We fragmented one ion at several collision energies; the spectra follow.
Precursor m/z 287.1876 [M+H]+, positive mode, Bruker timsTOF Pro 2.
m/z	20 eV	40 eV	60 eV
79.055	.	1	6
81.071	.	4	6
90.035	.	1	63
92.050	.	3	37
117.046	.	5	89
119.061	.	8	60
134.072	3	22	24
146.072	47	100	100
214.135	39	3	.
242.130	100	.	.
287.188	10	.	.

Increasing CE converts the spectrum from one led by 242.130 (C14H16N3O+) to one led by 146.072 (C8H8N3+).
Q: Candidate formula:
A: C16H22N4O
Q: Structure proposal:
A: Cc1ccc(C#N)c(NCC2(C(=O)N(C)C)CCCC2)n1
